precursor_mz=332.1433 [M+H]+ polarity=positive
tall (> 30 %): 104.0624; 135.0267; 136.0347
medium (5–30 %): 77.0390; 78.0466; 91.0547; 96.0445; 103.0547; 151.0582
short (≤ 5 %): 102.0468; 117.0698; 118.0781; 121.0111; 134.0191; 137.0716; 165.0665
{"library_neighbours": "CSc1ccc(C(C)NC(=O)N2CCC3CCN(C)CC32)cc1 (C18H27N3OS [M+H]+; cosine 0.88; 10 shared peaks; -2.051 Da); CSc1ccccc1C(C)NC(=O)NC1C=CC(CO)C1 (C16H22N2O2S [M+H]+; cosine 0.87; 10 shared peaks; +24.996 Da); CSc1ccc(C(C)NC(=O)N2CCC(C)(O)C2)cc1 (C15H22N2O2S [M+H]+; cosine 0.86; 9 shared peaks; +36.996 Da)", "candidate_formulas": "C17H21N3O2S (+1.7 ppm), C14H19F6NO (-3.2 ppm), C10H18FN9OS (+6.4 ppm); 53 CHNOPSFCl formulas within 10 ppm", "formula": "C17H21N3O2S", "fragments": "151.0582 C9H11S+; 136.0347 C8H8S+; 135.0267 C8H7S+; 104.0624 C8H8+; 103.0547 C8H7+; 91.0547 C7H7+; 78.0466 C6H6+; 77.0390 C6H5+", "smiles": "CSc1ccc(C(C)NC(=O)Cc2c(C)nc(C)[nH]c2=O)cc1", "instrument": "Bruker timsTOF Pro 2", "collision_energy": "60 eV", "ccs": "184.6"}
